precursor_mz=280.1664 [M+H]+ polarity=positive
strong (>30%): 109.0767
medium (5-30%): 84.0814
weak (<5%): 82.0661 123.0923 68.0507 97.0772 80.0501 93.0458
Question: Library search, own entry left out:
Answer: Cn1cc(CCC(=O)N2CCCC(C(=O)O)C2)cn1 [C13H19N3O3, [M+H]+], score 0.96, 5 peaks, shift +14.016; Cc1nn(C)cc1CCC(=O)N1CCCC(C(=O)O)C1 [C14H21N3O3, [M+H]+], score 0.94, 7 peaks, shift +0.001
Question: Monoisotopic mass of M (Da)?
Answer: 279.1583
Question: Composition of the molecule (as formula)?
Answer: C14H21N3O3
Question: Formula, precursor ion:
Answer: C14H22N3O3+
Question: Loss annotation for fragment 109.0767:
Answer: C8H13NO3
Question: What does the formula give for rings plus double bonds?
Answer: 6
Question: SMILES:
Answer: Cc1nn(C)cc1CCC(=O)N1CCCCC1C(=O)O
Question: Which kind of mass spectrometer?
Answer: Bruker timsTOF Pro 2
Question: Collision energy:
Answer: 60 eV
Question: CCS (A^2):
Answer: 162.6
